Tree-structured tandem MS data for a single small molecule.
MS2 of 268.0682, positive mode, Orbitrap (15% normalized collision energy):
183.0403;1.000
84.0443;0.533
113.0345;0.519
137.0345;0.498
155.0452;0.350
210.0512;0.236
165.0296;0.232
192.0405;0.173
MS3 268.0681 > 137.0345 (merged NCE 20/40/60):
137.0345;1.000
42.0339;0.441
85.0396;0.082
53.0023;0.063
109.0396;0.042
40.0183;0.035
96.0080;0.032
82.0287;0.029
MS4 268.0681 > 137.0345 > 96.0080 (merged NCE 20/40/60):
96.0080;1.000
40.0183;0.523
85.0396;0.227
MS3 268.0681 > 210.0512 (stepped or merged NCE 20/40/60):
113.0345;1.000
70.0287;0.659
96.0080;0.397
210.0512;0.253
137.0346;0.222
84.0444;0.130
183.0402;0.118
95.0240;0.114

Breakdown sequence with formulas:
C9H10N5O5+ -(C3H5N3O3)-> C6H5N2O2+ -(C2H3N)-> C4H2NO2+
C9H10N5O5+ -(CH2N2O)-> C8H8N3O4+
1. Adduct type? [M+H]+
2. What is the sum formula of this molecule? C9H9N5O5
3. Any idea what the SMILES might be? [N-]=[N+]=NC1(CO)OC2C(Oc3nc(=O)ccn32)C1O
